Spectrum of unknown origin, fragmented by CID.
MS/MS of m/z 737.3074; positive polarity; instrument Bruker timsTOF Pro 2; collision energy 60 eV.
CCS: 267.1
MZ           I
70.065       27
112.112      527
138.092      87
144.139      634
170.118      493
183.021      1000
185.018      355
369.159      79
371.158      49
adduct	[2M+H]+
formula	C18H25ClN2O4
smiles	COC1CCN(C(=O)NCc2cc(Cl)c3c(c2)OCCO3)CC1(C)C
